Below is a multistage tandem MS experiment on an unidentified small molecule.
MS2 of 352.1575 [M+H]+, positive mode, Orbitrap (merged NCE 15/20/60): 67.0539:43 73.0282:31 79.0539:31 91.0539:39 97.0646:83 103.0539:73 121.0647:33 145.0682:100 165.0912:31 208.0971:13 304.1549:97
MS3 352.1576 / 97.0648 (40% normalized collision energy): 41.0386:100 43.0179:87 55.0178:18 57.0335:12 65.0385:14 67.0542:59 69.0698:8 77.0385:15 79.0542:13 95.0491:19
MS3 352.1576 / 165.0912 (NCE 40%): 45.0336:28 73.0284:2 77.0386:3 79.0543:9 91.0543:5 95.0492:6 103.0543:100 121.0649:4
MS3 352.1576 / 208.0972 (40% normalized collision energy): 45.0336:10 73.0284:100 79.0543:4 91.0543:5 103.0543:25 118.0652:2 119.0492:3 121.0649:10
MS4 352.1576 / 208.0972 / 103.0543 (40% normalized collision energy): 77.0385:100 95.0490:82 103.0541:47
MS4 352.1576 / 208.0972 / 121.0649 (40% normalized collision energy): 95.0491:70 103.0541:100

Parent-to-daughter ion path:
C18H26NO4S+, minus C12H17NO3S gives C6H9O+
C18H26NO4S+, minus C8H13NO2S gives C10H13O2+
C18H26NO4S+, minus C7H12OS gives C11H14NO3+, minus C3H7NO3 gives C8H7+
C18H26NO4S+, minus C7H12OS gives C11H14NO3+, minus C3H5NO2 gives C8H9O+
1. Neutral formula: C18H25NO4S
2. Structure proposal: CSC1(CNC(=O)C2OCCOC2c2ccccc2)CCOCC1
3. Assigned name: rac-(2R,3R)-N-{[4-(methylsulfanyl)oxan-4-yl]methyl}-3-phenyl-1,4-dioxane-2-carboxamide
